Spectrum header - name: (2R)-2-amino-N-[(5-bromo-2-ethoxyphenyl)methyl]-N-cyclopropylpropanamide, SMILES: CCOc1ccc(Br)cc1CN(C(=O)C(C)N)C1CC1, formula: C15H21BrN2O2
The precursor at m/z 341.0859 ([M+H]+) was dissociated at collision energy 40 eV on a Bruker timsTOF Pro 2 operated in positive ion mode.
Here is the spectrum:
m/z (Th) | 90.047 | 91.055 | 106.078 | 134.073 | 168.965 | 184.960 | 184.997 | 212.992
rel_int | 93 | 108 | 167 | 999 | 771 | 468 | 94 | 389
label | C7H6+ | C7H7+ | C8H10+ | C9H10O+ | C7H6Br+ | C7H6BrO+ | C8H10Br+ | C9H10BrO+
